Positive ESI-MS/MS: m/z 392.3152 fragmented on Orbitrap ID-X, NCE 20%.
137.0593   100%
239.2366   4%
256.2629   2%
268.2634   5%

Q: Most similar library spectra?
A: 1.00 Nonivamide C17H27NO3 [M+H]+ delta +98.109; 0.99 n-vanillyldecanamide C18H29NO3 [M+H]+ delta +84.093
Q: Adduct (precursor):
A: [M+H]+
Q: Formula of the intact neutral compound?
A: C24H41NO3
Q: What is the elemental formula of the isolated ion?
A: C24H42NO3+
Q: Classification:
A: Phenols
Q: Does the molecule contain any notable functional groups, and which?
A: amide; phenol; methoxy; benzene ring; long alkyl chain
Q: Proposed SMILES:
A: CCCCCCCCCCCCCCCC(=O)NCc1ccc(O)c(OC)c1
Q: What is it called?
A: Palvanil
